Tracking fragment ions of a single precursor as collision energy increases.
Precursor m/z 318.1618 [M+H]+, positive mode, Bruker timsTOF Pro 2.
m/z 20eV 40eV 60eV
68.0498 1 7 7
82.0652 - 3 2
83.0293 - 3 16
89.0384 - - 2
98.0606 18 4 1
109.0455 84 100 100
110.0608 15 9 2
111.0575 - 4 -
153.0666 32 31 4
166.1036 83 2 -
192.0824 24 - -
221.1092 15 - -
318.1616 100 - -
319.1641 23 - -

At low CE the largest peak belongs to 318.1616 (C17H21FN3O2+); by high CE, 109.0455 (C7H6F+) is largest.
fragments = 221.1092 C12H14FN2O+; 192.0824 C11H11FNO+; 166.1036 C10H13FN+; 153.0666 C7H9N2O2+; 109.0455 C7H6F+; 98.0606 C5H8NO+
formula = C17H20FN3O2
smiles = Cc1noc(C)c1CNC(=O)N(Cc1cccc(F)c1)C1CC1
